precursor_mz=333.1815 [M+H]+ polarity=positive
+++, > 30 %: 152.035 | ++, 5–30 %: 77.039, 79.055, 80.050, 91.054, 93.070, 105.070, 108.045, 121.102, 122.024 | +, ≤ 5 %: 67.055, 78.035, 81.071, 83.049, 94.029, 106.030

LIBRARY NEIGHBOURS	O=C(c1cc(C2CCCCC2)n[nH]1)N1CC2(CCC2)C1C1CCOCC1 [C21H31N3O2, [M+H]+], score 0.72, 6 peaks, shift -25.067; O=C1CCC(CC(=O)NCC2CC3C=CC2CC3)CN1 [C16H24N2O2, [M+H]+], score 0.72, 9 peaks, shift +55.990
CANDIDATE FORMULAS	C10H26ClFN6O3 (+1.0 ppm), C9H26FN6O4P (+1.5 ppm), C18H24N2O4 (+1.9 ppm), C8H26Cl2N10 (+7.0 ppm), C13H22F2N6O2 (-9.1 ppm); 35 CHNOPSFCl formulas within 10 ppm
FORMULA	C18H24N2O4
FRAGMENTS	152.035 C7H6NO3+; 122.024 C6H4NO2+; 108.045 C6H6NO+; 93.070 C7H9+; 91.054 C7H7+; 80.050 C5H6N+; 79.055 C6H7+; 77.039 C6H5+
SMILES	Cn1c(C(=O)O)ccc1C(=O)N1CC2(CCOCC2)C2CCCC21
INSTRUMENT	Bruker timsTOF Pro 2
COLLISION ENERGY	60 eV
CCS	179.7
